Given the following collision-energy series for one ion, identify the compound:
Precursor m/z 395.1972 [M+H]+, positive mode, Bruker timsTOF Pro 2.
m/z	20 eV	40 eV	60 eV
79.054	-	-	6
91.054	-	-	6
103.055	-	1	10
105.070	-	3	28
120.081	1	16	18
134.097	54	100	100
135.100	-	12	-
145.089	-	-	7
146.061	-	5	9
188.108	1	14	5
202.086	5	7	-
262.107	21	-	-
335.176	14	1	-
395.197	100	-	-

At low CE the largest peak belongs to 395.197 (C23H27N2O4+); by high CE, 134.097 (C9H12N+) is largest.
Main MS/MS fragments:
335.176 C21H23N2O2+; 262.107 C14H16NO4+; 188.108 C12H14NO+; 134.097 C9H12N+; 120.081 C8H10N+; 105.070 C8H9+; 103.055 C8H7+
Give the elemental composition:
C23H26N2O4
Inferred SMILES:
COC(=O)C(Cc1ccccc1)NC(=O)C1CC(=O)N(c2cccc(C)c2C)C1
